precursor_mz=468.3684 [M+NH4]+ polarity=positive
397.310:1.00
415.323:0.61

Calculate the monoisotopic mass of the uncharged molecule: 450.3345
Possible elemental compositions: C23H42F4N4 (0.0 ppm), C27H46O5 (+0.1 ppm), C25H48F2O2S (+0.6 ppm), C20H46N6O3S (-1.4 ppm); 15 CHNOPSFCl formulas within 5 ppm
Write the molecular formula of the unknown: C27H46O5
Proposed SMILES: CCC1C(O)C2C(CC(O)C3(C)C(C(C)CC(C)C(=O)O)CCC23)C2(C)CCC(O)CC12
MS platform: Orbitrap ID-X
CE: 15% (normalized)
